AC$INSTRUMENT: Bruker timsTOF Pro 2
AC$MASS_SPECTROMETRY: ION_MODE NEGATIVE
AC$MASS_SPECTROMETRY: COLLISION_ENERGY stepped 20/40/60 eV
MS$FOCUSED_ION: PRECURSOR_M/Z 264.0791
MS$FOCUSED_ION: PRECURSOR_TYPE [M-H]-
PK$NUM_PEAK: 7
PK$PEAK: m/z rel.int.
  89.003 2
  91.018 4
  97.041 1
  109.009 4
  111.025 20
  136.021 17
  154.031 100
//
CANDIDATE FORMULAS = C12H12FN3O3 (+0.4 ppm), C15H11N3O2 (+4.7 ppm), C11H17ClFNO3 (-6.5 ppm), C7H15N5O4S (+7.2 ppm), C10H11F4N3O (+9.6 ppm); 24 CHNOPSFCl formulas within 10 ppm
FORMULA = C12H12FN3O3
SMILES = Cc1noc(CCNC(=O)c2cc(F)ccc2O)n1
